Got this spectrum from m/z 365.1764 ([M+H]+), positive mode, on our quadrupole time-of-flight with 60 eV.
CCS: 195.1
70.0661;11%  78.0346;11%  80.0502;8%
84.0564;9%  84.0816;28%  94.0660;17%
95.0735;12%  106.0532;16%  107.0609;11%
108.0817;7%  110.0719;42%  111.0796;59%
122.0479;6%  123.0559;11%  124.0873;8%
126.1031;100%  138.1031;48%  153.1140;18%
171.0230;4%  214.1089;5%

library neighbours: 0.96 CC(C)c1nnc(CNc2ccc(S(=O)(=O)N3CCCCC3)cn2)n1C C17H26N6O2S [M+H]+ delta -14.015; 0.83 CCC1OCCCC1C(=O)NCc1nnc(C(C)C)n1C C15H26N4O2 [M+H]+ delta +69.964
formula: C16H24N6O2S
diagnostic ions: 70.0661 = pyrrolinium (proline/pyrrolidine immonium)
smiles: CC(C)c1nnc(CNc2ccc(S(=O)(=O)N3CCCC3)cn2)n1C
name: N-{[4-methyl-5-(propan-2-yl)-4H-1,2,4-triazol-3-yl]methyl}-5-(pyrrolidine-1-sulfonyl)pyridin-2-amine
